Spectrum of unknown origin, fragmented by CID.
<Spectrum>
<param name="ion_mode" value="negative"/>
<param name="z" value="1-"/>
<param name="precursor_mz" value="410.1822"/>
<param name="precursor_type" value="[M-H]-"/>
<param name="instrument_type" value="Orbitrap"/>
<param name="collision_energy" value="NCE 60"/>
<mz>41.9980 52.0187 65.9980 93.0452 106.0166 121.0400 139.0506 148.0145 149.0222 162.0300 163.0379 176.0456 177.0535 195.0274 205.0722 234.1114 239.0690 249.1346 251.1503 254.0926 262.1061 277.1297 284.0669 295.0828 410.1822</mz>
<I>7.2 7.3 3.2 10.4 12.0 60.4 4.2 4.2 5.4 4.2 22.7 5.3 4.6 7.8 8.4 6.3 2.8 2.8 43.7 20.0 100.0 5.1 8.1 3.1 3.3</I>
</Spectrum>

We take [M-H]-, so the intact neutral weighs 410.1822 + 1.0073 = 411.1895 Da.
The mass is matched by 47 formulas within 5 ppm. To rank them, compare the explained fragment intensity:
C21H25N5O4 -2.9 ppm, 100%
C15H26N9O3P -0.4 ppm, 95%
C12H27FN9O4P -3.1 ppm, 95%
C13H27ClFN9O3 -3.6 ppm, 92%
C16H26ClN9O2 -0.8 ppm, 90%
The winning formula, C21H25N5O4, shows a -2.9 ppm deviation and RDBE 12.
Formulas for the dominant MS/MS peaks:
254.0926 C14H12N3O2-, loss of C7H12N2O2
205.0722 C9H9N4O2-, loss of C12H15NO2
163.0379 C7H5N3O2-, loss of C14H19N2O2
93.0452 C5H5N2-, loss of C16H19N3O4
52.0187 C3H2N-, loss of C18H22N4O4
Pieces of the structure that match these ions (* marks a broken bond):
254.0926 *c1cn(C)c2c(=O)n(-c3ccc(C)cc3)c(=O)[nH]c12
163.0379 *c1cn(C)c2c(=O)n(*)c(=O)[nH]c12
Verdict: Cc1ccc(-n2c(=O)[nH]c3c(C(=O)NCCN4CCOCC4)cn(C)c3c2=O)cc1 (formula C21H25N5O4).
